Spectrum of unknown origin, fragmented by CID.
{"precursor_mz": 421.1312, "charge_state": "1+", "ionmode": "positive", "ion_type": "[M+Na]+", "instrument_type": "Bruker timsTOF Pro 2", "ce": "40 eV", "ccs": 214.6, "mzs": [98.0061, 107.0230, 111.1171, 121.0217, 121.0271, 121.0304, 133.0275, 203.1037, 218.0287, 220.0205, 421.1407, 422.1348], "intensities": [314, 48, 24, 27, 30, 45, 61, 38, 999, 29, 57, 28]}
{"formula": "C20H22N4O3S", "name": "N-[1-(5-methyl-1,2,4-oxadiazol-3-yl)cyclohexyl]-4-[(1,3-thiazol-4-yl)methoxy]benzamide", "smiles": "Cc1nc(C2(NC(=O)c3ccc(OCc4cscn4)cc3)CCCCC2)no1"}
